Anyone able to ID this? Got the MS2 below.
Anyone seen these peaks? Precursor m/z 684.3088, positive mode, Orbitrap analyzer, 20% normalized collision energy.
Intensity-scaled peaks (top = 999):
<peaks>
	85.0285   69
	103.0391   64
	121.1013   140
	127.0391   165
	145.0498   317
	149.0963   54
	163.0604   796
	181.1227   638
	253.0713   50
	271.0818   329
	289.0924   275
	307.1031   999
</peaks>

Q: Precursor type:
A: [M+NH4]+
Q: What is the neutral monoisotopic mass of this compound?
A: 666.2735
Q: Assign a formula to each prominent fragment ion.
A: 307.1031 C12H19O9+, 271.0818 C12H15O7+, 181.1227 C11H17O2+, 163.0604 C6H11O5+, 145.0498 C6H9O4+
Q: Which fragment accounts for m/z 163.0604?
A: C6H11O5+
Q: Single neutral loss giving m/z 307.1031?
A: C17H31NO8
Q: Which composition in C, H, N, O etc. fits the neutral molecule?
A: C29H46O17
Q: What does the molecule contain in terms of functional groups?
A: carboxylic acid, ester, alcohol, methoxy, glycoside
Q: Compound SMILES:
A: C1(OC(C)(C=C)CCC=C(C)C(=O)OC)OC(COC(=O)CC(C)(O)CC(=O)O)C(OC2OC(CO)C(O)C(O)C2O)C(O)C1O
